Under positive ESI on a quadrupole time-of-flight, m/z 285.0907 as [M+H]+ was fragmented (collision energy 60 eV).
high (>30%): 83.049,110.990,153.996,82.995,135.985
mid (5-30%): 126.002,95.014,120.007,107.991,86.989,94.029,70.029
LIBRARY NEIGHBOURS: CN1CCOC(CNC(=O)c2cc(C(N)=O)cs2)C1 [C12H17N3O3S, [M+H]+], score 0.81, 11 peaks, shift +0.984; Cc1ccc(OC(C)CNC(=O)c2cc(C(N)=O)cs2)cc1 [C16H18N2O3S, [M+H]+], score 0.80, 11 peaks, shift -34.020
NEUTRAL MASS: 284.0831
CANDIDATE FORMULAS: C12H16N2O4S (+1.2 ppm), C12H14ClFN4O (-2.1 ppm), C13H9FN6O (+4.4 ppm), C10H19ClFN2O2P (-7.9 ppm); 44 CHNOPSFCl formulas within 10 ppm
FORMULA: C12H16N2O4S
FRAGMENTS: 153.996 C6H4NO2S+; 135.985 C6H2NOS+; 110.990 C5H3OS+; 83.049 C5H7O+; 82.995 C4H3S+
SMILES: COC1(CNC(=O)c2cc(C(N)=O)cs2)CCOC1
